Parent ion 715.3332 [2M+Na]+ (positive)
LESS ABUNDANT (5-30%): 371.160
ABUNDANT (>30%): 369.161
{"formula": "C19H26N2O2S", "instrument": "Bruker timsTOF Pro 2", "collision_energy": "40 eV", "ccs": "268.0"}
